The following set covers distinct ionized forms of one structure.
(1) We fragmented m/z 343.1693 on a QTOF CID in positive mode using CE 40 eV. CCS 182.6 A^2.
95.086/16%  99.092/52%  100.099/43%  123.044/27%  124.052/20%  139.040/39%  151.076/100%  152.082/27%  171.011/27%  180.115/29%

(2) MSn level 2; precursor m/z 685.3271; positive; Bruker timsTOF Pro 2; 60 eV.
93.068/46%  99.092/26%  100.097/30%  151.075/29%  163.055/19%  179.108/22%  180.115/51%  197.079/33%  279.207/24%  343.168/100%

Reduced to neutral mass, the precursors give 342.1620 from 343.1693 as [M+H]+; 342.1599 from 685.3271 as [2M+H]+.
Identify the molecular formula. C16H26N2O4S. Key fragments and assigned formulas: from the [2M+H]+ precursor, 343.168 C16H27N2O4S+, 179.108 C11H15O2+, 151.075 C9H11O2+, 99.092 C5H11N2+. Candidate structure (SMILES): CCOc1cc(S(=O)(=O)N2CCN(C)CC2)c(OCC)cc1C.
